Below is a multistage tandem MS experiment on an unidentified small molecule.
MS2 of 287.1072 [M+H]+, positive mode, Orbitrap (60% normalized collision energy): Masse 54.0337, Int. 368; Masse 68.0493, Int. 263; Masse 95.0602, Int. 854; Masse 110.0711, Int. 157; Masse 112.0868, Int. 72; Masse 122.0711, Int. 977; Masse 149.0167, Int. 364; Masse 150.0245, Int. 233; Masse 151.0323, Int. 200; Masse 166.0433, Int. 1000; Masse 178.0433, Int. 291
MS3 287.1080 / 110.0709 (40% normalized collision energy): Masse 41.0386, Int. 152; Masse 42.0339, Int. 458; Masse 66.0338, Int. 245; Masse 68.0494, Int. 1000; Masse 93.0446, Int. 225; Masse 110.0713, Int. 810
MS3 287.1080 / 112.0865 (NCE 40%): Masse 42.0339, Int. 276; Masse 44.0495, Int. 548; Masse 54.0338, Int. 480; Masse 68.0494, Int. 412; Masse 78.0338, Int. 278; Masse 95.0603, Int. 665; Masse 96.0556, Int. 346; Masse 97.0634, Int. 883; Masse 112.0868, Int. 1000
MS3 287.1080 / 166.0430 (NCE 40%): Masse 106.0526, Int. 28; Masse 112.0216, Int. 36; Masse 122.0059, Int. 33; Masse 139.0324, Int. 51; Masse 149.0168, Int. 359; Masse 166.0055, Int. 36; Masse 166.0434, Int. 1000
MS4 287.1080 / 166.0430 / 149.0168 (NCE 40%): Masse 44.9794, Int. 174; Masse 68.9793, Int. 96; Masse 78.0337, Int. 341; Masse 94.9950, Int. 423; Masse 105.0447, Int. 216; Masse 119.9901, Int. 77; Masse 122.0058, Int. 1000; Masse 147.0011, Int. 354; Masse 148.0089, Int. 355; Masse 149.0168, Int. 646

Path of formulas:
C13H15N6S+, minus C8H7N3S gives C5H8N3+
C13H15N6S+, minus C8H5N3S gives C5H10N3+
C13H15N6S+, minus C6H7N3 gives C7H8N3S+, minus H3N gives C7H5N2S+
- Give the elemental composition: C13H14N6S
- Structure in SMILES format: Cc1csc2ncnc(N3Cc4c(N)nn(C)c4C3)c12
